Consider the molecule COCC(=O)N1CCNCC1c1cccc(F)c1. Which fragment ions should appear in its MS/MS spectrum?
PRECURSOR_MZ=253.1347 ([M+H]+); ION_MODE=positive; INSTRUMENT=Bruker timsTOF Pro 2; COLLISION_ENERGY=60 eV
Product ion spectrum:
146.0535 (1000)[C10H7F+]  120.0374 (823)[C8H5F+]  133.0459 (673)[C9H6F+]  103.0536 (628)[C8H7+]  227.0610 (60)
CCS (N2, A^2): 152.1
